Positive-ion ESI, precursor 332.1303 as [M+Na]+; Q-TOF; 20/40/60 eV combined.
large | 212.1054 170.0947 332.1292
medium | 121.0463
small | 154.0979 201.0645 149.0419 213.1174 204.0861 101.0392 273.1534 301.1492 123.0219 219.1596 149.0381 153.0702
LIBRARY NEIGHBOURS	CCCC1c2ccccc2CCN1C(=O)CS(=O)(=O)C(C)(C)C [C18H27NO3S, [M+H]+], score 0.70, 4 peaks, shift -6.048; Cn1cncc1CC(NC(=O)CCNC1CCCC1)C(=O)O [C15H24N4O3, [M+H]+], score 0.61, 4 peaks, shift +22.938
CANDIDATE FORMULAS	C16H21ClFN3 (+0.9 ppm), C16H23NO3S (+3.9 ppm), C8H19F4N5O3 (-4.3 ppm), C11H24ClN5OS (+6.7 ppm), C9H17F6N5 (+7.3 ppm); 24 CHNOPSFCl formulas within 10 ppm
FORMULA	C16H23NO3S
GROUPS	amide; sulfone; benzene ring; pyrrolidine
SMILES	CC(C)(C)S(=O)(=O)CC(=O)N1CCCC1c1ccccc1
